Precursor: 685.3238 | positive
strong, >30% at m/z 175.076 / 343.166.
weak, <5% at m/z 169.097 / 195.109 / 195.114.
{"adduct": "[2M+H]+", "formula": "C19H22N2O4", "fragments": "343.166 C19H23N2O4+, 195.114 C10H15N2O2+, 175.076 C11H11O2+, 169.097 C8H13N2O2+", "rdbe": "10", "smiles": "c1ccc(OC)c2oc(C(C)NC(=O)C3CC(=O)N(C4CC4)C3)cc12", "name": "1-cyclopropyl-N-[1-(7-methoxy-1-benzofuran-2-yl)ethyl]-5-oxopyrrolidine-3-carboxamide", "instrument": "Bruker timsTOF Pro 2", "collision_energy": "20/40/60 eV combined", "ccs": "243.9"}
